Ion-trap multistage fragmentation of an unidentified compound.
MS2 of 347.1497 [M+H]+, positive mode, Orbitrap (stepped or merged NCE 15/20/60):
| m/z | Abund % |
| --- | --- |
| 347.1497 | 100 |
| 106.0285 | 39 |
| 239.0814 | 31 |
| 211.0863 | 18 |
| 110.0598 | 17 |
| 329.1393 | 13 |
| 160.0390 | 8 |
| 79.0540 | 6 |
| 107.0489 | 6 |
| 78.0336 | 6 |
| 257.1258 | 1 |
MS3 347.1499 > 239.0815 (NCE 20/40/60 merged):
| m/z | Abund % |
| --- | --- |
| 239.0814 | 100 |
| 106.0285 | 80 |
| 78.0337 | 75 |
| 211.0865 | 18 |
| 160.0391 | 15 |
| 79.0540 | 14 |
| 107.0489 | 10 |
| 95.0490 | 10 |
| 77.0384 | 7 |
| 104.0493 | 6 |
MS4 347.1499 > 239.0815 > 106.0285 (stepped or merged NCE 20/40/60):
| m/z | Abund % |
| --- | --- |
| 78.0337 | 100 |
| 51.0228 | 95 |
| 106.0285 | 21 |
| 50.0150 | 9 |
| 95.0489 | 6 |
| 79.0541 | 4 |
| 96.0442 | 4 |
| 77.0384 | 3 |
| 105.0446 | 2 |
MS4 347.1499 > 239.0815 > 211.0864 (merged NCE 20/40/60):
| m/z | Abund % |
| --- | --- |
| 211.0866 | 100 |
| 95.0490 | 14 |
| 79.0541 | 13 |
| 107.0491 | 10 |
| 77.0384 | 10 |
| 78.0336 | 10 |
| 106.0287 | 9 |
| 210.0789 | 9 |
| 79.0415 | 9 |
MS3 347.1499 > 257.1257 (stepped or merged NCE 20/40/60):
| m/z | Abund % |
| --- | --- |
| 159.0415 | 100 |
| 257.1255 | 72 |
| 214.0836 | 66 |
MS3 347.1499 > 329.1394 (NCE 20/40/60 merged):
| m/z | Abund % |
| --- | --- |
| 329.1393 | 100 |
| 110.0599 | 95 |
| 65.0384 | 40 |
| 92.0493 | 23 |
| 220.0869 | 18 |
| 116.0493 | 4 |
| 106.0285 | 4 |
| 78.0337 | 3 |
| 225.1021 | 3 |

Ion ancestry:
C20H19N4O2+ -(C6H8N2)-> C14H11N2O2+ -(C8H7NO)-> C6H4NO+
C20H19N4O2+ -(C6H8N2)-> C14H11N2O2+ -(CO)-> C13H11N2O+
C20H19N4O2+ -(H2O)-> C20H17N4O+
1. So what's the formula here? C20H18N4O2
2. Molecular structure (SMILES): Cc1ccnc(NC(=O)c2cccc(NC(=O)c3cccnc3)c2C)c1
